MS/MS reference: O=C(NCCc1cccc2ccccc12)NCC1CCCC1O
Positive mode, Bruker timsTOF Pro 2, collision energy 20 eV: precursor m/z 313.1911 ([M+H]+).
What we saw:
strong (>30%): 98.097 [C6H12N+] 116.108 [C6H14NO+] 155.086 [C12H11+] 172.113 [C12H14N+] 295.181 [C19H23N2O+]
medium (5-30%): 81.071 [C6H9+] 313.193 [C19H25N2O2+]
CCS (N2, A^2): 167.4
